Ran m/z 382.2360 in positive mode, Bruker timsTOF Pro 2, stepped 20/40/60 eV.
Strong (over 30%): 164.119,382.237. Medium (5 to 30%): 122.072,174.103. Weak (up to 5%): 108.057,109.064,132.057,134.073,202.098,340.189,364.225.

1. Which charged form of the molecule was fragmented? [M+H]+
2. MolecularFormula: C20H27N7O
3. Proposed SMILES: Cc1cc(C(=O)NCCc2nnc3n2CCCCC3)c2cnn(C(C)C)c2n1
